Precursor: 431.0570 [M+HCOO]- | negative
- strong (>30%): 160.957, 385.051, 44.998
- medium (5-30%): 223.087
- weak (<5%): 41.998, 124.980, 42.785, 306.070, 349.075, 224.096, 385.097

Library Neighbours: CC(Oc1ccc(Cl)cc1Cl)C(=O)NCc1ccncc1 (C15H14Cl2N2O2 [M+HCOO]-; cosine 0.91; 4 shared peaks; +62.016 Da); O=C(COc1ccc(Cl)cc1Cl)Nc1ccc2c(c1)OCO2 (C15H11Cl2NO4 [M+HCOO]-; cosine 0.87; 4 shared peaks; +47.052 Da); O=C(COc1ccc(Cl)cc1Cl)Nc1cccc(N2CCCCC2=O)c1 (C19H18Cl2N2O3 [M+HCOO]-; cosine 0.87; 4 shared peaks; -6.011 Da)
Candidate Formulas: C21H13F3O2S (-0.1 ppm), C20H16Cl2N2O2 (-0.2 ppm), C14H21F2O4PS2 (+0.3 ppm), C13H15ClF4N4OS (-0.8 ppm); 106 CHNOPSFCl formulas within 5 ppm
Formula: C20H16Cl2N2O2
Fragments: 385.051 C20H15Cl2N2O2-, 223.087 C14H11N2O-, 160.957 C6H3Cl2O-, 124.980 C6H2ClO-, 41.998 CNO-
Diagnostic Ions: 41.998 = cyanate
Smiles: O=C(NCc1ccccn1)c1ccc(COc2cc(Cl)ccc2Cl)cc1
Instrument: Orbitrap ID-X
Collision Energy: NCE 15/20/60 merged
